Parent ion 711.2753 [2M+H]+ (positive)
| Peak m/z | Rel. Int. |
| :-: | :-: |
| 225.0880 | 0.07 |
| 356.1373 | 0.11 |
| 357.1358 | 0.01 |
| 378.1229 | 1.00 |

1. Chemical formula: C19H18FN3O3
2. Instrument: Bruker timsTOF Pro 2
3. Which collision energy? stepped 20/40/60 eV
4. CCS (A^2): 261.8
